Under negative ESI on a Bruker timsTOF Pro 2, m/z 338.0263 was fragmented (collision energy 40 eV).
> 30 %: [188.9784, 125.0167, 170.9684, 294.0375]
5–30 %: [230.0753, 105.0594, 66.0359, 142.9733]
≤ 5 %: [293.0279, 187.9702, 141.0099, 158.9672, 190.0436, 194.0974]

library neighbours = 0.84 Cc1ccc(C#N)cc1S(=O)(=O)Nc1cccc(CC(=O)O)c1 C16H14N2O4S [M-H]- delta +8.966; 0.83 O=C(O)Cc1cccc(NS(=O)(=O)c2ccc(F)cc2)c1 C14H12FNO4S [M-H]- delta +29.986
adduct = [M-H]-
candidate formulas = C15H14ClNO4S (+1.1 ppm), C13H10F5NO2S (-4.9 ppm), C10H14ClF4NO3S (+4.9 ppm), C10H8F3N3O7 (+6.3 ppm); 106 CHNOPSFCl formulas within 10 ppm
formula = C15H14ClNO4S
neutral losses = CO2 (carbon dioxide) to 294.0375
smiles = Cc1cc(Cl)ccc1S(=O)(=O)Nc1cccc(CC(=O)O)c1
